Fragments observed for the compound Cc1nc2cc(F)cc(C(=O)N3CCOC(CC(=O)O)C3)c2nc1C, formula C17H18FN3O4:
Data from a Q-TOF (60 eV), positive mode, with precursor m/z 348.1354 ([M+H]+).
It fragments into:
107.0297 <6>;
128.0498 <12>;
134.0407 <12>;
135.0401 <13>;
136.0557 <7>;
148.0565 <24>;
155.0609 <12>;
160.0437 <31>;
174.0589 <12>;
175.0672 <100>;
177.0825 <17>;
203.0645 <15>
Collision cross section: 176.2
